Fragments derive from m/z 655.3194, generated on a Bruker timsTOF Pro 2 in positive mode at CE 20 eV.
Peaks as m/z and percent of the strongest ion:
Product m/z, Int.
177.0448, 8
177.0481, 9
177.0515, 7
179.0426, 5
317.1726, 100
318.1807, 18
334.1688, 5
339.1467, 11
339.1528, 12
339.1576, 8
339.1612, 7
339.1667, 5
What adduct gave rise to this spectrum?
[2M+Na]+
Which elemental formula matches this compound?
C15H20N6O2
Proposed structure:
NC(=O)c1cc(C2CCCN(Cc3noc(C4CC4)n3)C2)n[nH]1
Can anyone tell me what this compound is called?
3-{1-[(5-cyclopropyl-1,2,4-oxadiazol-3-yl)methyl]piperidin-3-yl}-1H-pyrazole-5-carboxamide
